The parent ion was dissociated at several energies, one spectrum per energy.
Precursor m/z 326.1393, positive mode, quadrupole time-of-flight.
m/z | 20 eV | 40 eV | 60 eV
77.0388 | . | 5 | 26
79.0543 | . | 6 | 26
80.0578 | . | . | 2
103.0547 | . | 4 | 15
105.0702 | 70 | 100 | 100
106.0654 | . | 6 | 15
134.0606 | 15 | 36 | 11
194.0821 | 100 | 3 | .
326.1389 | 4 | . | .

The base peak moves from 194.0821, C10H12NO3+, at the lowest energy to 105.0702, C8H9+, at the highest.
{"adduct": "[M+H]+", "fragments": "194.0821 C10H12NO3+, 134.0606 C8H8NO+, 106.0654 C7H8N+, 105.0702 C8H9+, 103.0547 C8H7+, 79.0543 C6H7+, 77.0388 C6H5+", "formula": "C19H19NO4", "smiles": "COC(=O)C1CN(C(=O)Cc2ccc(C)cc2)c2ccccc2O1"}
